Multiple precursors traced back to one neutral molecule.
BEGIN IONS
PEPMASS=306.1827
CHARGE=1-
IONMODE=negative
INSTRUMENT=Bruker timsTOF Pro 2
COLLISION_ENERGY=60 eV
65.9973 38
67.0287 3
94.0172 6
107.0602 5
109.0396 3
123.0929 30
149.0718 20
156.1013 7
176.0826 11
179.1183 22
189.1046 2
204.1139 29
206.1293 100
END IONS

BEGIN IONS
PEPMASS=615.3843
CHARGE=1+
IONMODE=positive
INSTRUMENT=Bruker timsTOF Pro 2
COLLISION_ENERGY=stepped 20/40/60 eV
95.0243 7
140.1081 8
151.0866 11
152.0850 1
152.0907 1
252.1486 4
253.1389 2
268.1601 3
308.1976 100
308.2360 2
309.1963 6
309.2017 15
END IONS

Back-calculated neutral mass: 307.1900 from 306.1827 as [M-H]-, 307.1885 from 615.3843 as [2M+H]+.
formula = C16H25N3O3
fragments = from the [M-H]- precursor, 206.1293 C11H16N3O-; 204.1139 C11H14N3O-; 179.1183 C10H15N2O-; 149.0718 C8H9N2O-; 123.0929 C7H11N2-
smiles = CC(C)(C)n1cc(C(=O)N2CCCC(CCC(=O)O)C2)cn1
